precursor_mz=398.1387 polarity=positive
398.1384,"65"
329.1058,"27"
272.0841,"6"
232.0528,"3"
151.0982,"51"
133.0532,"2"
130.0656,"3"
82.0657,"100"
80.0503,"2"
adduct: [M+H]+
candidate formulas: C20H20ClN5O2 (+2.2 ppm), C20H28ClNOS2 (+3.4 ppm), C12H27ClF2N3O5P (-7.7 ppm), C12H27ClF3N5S2 (-8.6 ppm), C26H17F2NO (+9.1 ppm); 136 CHNOPSFCl formulas within 10 ppm
formula: C20H20ClN5O2
precursor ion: C20H21ClN5O2+
fragments: 329.1058 C18H18ClN2O2+; 151.0982 C7H11N4+; 82.0657 C5H8N+
groups: amide; tertiary amine; benzene ring; pyrrolidine; aryl chloride
smiles: O=C(CN1CCC(n2cncn2)C1)Nc1ccc(Oc2cccc(Cl)c2)cc1
instrument: Bruker timsTOF Pro 2
collision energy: stepped 20/40/60 eV
ccs: 207.5
